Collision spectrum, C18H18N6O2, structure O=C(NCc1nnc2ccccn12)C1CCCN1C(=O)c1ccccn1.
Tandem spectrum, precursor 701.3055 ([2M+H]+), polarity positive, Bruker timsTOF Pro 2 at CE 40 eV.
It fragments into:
over 30%: 175.0871 203.0817 333.1454 351.1568
